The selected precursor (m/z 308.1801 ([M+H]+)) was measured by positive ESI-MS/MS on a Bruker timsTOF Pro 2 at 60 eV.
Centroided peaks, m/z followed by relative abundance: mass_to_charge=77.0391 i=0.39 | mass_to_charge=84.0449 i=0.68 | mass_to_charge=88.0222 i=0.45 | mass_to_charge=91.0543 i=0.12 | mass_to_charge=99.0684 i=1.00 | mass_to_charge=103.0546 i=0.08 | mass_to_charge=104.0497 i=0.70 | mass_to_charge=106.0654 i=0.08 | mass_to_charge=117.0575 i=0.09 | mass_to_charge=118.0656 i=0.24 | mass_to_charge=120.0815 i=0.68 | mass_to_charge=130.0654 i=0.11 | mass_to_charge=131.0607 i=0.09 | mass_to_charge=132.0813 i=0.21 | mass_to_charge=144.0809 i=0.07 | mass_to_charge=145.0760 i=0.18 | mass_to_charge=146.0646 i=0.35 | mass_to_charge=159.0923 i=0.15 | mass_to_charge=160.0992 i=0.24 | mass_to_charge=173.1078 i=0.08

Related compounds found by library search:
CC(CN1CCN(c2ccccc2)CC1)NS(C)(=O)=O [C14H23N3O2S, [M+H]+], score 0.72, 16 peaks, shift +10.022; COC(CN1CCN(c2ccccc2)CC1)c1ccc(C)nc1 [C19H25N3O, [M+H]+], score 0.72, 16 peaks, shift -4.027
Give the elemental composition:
C16H25N3OS
Deduced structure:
CSCC(=O)NC(C)CN1CCN(c2ccccc2)CC1
